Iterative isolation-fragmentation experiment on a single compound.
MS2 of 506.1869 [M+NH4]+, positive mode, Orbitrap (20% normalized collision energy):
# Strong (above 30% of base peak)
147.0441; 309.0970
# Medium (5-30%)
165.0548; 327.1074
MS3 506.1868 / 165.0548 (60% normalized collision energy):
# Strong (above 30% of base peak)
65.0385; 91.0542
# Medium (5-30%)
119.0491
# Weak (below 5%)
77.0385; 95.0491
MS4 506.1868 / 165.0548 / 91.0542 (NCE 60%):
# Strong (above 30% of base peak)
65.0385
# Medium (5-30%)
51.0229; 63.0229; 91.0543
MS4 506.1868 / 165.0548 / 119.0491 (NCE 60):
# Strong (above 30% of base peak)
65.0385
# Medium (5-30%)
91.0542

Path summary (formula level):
C21H32NO13+, minus C12H23NO10 gives C9H9O3+, minus C2H2O3 gives C7H7+
C21H32NO13+, minus C12H23NO10 gives C9H9O3+, minus CH2O2 gives C8H7O+
Determine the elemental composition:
C21H28O13
Q: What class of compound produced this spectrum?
Cinnamic acids and derivatives / Hydroxycinnamic acids and derivatives
Molecular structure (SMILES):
O=C(C=Cc1ccc(O)cc1)OCC1OC(OC2(CO)OC(CO)C(O)C2O)C(O)C(O)C1O
